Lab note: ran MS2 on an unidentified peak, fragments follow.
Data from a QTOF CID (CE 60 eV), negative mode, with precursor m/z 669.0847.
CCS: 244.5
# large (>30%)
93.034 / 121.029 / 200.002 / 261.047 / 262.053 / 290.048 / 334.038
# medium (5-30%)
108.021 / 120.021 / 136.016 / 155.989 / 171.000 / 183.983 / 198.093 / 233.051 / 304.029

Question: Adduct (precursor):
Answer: [2M-H]-
Question: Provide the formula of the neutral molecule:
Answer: C15H13NO6S
Question: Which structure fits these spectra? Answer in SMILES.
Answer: OC(=O)c1cccc(CNS(=O)(=O)c2ccc3c(c2)OCO3)c1
